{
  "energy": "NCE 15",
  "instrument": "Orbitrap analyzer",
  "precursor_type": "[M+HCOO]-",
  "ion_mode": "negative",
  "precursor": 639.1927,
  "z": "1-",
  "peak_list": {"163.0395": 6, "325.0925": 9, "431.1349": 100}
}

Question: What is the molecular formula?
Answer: C28H34O14
Question: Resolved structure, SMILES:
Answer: O=C(C=Cc1ccc(OC2OC(CO)C(O)C(O)C2O)cc1)OCc1ccc(OC2OC(CO)C(O)C(O)C2O)cc1
Question: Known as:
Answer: Shancigusin I
